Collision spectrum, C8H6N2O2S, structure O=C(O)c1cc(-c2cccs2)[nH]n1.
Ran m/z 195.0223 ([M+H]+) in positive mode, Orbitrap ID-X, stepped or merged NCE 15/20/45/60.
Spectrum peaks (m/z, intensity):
	195.022 ... 100
	177.012 ... 10
	122.006 ... 27
	121.010 ... 17
	105.044 ... 2
	97.010 ... 20
	95.049 ... 9
	94.995 ... 4
	84.003 ... 2
	77.038 ... 4
	68.979 ... 4
	44.979 ... 3
